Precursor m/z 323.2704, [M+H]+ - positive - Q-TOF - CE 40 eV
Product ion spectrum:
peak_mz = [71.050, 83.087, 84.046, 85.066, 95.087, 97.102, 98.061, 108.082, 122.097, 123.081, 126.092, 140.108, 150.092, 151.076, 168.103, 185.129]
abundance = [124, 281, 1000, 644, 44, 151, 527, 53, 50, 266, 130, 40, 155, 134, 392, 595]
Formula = C19H34N2O2
Smiles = CC(CCC1CCCCC1)NC1CCC(=O)NC1C1CCCO1
